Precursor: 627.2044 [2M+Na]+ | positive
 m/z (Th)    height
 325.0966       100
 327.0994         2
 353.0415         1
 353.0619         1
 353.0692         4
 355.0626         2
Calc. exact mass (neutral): 302.1067
What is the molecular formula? C16H15FN2O3
Instrument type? Bruker timsTOF Pro 2
Which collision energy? 20 eV
Collision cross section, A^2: 243.2
